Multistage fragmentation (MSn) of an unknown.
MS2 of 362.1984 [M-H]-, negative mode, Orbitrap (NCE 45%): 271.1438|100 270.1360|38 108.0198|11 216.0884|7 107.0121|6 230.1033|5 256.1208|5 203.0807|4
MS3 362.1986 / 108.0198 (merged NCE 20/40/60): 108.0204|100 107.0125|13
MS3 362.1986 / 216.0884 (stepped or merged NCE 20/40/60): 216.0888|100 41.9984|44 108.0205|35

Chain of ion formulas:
C21H24N5O-, minus C17H22N2 gives C4H2N3O-
C21H24N5O-, minus C11H14 gives C10H10N5O-
Q: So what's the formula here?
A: C21H25N5O
Q: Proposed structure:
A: Cn1cc(C(=O)Nc2cnn(Cc3ccccc3)c2)c(C2CCCCC2)n1
